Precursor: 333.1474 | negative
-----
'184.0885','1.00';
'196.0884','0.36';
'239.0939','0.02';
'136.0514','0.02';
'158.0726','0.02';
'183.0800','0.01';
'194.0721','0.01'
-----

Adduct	[M-H]-
Formula	C18H18N6O
Fragments	196.0884 C12H10N3-, 184.0885 C11H10N3-
Smiles	Cc1nnccc1C(=O)N1CCCC1c1nc(-c2ccccc2)n[nH]1
Instrument	Bruker timsTOF Pro 2
Collision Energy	40 eV
Ccs	181.4
